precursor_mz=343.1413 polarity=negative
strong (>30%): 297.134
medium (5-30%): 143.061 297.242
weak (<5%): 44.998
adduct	[M+HCOO]-
candidate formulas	C16H18N4O2 (+0.4 ppm), C16H26OS2 (+2.0 ppm), C13H19FN4O3 (-3.4 ppm); 14 CHNOPSFCl formulas within 5 ppm
formula	C16H18N4O2
fragments	297.134 C16H17N4O2-; 143.061 C9H7N2-
smiles	O=C(NCC(=O)N1CCCC1)Nc1ccc2cnccc2c1
instrument	Orbitrap ID-X
collision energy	15% (normalized)
